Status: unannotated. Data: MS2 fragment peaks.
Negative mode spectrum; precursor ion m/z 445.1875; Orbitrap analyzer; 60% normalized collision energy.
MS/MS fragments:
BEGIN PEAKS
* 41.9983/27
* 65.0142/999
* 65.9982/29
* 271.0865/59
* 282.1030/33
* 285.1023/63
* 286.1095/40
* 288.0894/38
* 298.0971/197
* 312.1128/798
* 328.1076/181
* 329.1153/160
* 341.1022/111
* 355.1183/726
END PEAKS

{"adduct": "[M+HCOO]-", "fragments": "355.1183 C21H15N4O2-; 328.1076 C20H14N3O2-; 312.1128 C20H14N3O-; 288.0894 C18H12N2O2-; 285.1023 C19H13N2O-; 282.1030 C19H12N3-; 271.0865 C18H11N2O-; 65.0142 C3HN2-", "formula": "C24H24N4O2", "smiles": "Cc1[nH]nc2c1C(c1cc(CO)cc(-c3ccccc3)c1)(C(C)C)C(C#N)=C(N)O2", "name": "SHIN1"}
